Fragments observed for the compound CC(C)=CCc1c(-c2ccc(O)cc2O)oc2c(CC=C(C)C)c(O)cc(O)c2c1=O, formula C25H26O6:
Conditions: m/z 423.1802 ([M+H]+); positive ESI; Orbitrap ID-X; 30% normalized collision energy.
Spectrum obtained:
TALL (over 30%) | 311.055 [C17H11O6+]
MEDIUM (5 to 30%) | 423.181 [C25H27O6+] 367.118 [C21H19O6+]
